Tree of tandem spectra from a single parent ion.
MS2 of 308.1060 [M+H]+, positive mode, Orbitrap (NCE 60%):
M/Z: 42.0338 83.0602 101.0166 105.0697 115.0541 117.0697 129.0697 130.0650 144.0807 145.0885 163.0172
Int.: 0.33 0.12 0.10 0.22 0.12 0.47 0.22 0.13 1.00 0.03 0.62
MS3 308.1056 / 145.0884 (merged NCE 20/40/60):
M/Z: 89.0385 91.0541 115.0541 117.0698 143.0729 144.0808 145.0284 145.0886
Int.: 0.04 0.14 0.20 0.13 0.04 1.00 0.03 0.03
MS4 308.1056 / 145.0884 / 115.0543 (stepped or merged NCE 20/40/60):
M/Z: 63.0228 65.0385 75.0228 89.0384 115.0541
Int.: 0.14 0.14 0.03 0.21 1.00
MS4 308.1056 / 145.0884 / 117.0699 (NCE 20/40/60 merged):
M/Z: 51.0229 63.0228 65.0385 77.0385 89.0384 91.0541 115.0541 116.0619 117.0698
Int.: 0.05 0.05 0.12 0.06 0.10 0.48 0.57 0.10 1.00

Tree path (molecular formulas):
C14H18N3O3S+, minus C4H7N2O3S gives C10H11N+, minus CH4N gives C9H7+
C14H18N3O3S+, minus C4H7N2O3S gives C10H11N+, minus CH2N gives C9H9+
1. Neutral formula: C14H17N3O3S
2. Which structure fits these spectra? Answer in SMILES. Cn1cnc(S(=O)(=O)NCC2Cc3ccccc3CO2)c1
